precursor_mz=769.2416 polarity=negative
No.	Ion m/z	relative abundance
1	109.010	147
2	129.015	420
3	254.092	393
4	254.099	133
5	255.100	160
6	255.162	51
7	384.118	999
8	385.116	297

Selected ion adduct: [2M-H]-
What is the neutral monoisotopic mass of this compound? 385.1238
Molecular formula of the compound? C20H17F2N3O3
Predicted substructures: amide, benzene ring, piperidine, aryl fluoride
Structure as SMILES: O=C(c1n[nH]c2ccccc2c1=O)N1CCC(Oc2ccc(F)cc2F)CC1
Instrument: Bruker timsTOF Pro 2
Energy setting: 60 eV
Collision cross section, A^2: 264.0
